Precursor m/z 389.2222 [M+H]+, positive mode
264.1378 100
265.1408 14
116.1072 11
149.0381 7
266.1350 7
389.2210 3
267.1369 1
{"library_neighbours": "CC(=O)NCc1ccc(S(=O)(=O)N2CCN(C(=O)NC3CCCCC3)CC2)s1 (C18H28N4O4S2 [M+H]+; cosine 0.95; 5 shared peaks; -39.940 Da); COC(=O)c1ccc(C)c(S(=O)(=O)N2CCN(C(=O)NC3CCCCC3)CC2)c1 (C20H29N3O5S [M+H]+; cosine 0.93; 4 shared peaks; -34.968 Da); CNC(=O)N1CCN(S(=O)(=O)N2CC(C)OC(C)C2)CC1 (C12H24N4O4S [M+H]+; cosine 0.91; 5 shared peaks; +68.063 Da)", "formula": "C17H32N4O4S", "groups": "sulfonamide; urea; piperazine; morpholine", "smiles": "CC1CN(S(=O)(=O)N2CCN(C(=O)NC3CCCCC3)CC2)CC(C)O1", "instrument": "Bruker timsTOF Pro 2", "collision_energy": "20 eV", "ccs": "195.8"}
